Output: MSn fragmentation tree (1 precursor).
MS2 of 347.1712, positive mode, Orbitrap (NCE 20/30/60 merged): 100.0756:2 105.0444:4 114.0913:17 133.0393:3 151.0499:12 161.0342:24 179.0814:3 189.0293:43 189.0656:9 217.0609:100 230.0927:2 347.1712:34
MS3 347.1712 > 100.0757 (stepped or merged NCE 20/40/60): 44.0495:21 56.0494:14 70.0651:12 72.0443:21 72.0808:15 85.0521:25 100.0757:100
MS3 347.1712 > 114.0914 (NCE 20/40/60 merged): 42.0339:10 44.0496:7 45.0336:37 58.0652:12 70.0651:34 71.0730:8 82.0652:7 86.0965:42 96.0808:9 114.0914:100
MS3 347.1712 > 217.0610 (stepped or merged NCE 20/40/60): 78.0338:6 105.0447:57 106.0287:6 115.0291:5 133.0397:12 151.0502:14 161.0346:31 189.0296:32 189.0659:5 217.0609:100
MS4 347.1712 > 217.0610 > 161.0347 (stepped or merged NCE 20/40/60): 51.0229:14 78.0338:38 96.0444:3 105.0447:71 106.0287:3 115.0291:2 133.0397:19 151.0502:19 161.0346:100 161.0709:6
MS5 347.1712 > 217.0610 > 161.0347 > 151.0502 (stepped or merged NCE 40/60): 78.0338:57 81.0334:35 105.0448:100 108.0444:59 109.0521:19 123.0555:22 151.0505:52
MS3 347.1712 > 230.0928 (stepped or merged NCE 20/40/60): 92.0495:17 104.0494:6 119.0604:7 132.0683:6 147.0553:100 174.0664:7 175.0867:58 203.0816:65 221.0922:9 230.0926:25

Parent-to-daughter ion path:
C17H23N4O4+ -(C12H13N3O3)-> C5H10NO+
C17H23N4O4+ -(C11H11N3O3)-> C6H12NO+
C17H23N4O4+ -(C6H14N2O)-> C11H9N2O3+ -(C3H4O)-> C8H5N2O2+
C17H23N4O4+ -(C5H11NO2)-> C12H12N3O2+
Adduct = [M+H]+
Formula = C17H22N4O4
Smiles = CCn1c(=O)c(=O)[nH]c2cc(C(=O)NCC3CN(C)CCO3)ccc21
